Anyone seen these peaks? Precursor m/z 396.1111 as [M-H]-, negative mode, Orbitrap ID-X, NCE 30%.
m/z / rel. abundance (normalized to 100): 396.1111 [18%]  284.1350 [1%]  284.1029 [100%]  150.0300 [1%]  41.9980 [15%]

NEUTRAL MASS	397.1193
FORMULA	C21H20ClN3O3
FRAGMENTS	284.1029 C15H14N3O3-, 41.9980 CNO-
RDBE	13
GROUPS	lactam; methoxy; urea; benzene ring; aryl chloride
SMILES	COc1ccc(CCN2CC3=C(C2=O)C(c2ccccc2Cl)NC(=O)N3)cc1
